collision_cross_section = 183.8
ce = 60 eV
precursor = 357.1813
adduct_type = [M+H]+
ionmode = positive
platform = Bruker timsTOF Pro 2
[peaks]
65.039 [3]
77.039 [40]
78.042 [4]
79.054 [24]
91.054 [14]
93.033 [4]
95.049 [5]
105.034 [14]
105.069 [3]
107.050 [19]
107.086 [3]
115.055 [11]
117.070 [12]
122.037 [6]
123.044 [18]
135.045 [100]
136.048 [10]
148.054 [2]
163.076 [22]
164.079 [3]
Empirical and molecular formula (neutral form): C20H24N2O4. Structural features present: amide; secondary amine; benzene ring; piperidine; furan. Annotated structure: O=C(c1ccoc1)N1CCC(NCc2cccc3c2OCCCO3)CC1.
